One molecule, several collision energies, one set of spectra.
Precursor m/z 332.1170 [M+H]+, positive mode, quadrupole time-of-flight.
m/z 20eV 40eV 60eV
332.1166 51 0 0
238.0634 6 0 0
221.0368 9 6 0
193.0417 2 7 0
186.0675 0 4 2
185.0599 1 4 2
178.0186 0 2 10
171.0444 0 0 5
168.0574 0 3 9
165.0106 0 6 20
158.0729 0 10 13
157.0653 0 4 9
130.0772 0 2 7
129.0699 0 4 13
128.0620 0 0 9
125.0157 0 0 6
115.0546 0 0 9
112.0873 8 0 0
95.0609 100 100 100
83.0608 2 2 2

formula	C17H18ClN3O2
smiles	Cc1[nH]cnc1CNC(=O)C1CC12CCOc1ccc(Cl)cc12
